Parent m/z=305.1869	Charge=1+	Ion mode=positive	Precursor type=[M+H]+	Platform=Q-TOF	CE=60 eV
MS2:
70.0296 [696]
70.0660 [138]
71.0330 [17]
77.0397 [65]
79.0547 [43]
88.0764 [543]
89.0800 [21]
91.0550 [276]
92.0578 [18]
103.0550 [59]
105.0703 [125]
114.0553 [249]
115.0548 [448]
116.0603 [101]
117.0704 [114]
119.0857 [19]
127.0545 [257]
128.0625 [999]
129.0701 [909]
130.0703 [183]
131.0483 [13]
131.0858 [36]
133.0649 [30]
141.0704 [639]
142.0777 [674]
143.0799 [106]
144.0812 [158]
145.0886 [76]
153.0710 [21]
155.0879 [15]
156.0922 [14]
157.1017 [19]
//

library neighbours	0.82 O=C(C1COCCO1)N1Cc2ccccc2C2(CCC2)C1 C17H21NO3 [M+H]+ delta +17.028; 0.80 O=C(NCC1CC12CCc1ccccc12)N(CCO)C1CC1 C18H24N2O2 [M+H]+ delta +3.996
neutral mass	304.1787
formula	C17H24N2O3
smiles	CCC1(CNC(=O)N2CCOCC2)OCCc2ccccc21
